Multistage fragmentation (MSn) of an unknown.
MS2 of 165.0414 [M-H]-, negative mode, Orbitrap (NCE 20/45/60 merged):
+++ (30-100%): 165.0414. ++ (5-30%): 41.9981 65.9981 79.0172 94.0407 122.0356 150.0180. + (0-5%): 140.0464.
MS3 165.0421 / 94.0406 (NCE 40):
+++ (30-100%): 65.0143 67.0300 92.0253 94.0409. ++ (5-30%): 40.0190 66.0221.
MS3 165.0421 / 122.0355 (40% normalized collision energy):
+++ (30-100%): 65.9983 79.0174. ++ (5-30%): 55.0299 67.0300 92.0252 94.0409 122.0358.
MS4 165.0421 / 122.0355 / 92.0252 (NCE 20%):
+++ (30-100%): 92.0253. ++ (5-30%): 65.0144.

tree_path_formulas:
C6H5N4O2-, minus CHNO gives C5H4N3O-, minus CH2O gives C4H2N3-
1. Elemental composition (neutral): C6H6N4O2
2. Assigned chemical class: Purines and purine derivatives
3. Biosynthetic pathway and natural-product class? Alkaloids / Pseudoalkaloids
4. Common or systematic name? 3-Methylxanthine
5. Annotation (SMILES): Cn1c(=O)[nH]c(=O)c2[nH]cnc21
6. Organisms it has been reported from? Symplegma rubra
